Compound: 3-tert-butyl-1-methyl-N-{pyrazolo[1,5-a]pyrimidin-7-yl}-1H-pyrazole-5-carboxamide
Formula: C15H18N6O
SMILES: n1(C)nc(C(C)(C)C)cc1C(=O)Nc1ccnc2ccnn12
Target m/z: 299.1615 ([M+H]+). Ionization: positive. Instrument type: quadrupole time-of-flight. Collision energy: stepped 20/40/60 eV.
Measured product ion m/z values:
# +++ [30-100%]
165.103
# ++ [5-30%]
121.076; 122.084; 299.162
# + [0-5%]
161.047
